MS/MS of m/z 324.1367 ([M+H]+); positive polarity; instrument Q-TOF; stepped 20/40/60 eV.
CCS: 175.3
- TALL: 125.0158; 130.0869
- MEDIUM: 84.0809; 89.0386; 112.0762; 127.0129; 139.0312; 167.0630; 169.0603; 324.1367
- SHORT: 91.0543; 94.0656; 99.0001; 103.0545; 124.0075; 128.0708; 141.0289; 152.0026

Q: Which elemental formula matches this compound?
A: C17H22ClNO3
Q: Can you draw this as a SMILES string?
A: CC(C)C(C(=O)N1CCC(C(=O)O)CC1)c1cccc(Cl)c1
